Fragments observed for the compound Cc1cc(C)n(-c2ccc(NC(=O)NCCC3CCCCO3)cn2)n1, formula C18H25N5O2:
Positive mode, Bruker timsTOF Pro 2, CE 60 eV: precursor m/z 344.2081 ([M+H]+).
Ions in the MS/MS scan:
mz,intensity,formula
215.093,100,C11H11N4O+
172.064,94,
171.056,74,C10H7N2O+
119.025,73,C6H3N2O+
174.067,65,C9H8N3O+
131.061,18,
91.030,18,C5H3N2+
147.056,18,C8H7N2O+
148.088,17,C8H10N3+
158.048,17,
159.047,16,
183.043,14,
145.082,12,
157.040,12,C9H5N2O+
133.040,10,C7H5N2O+
198.067,10,C11H8N3O+
144.075,9,
93.045,9,C5H5N2+
146.079,9,
132.069,7,
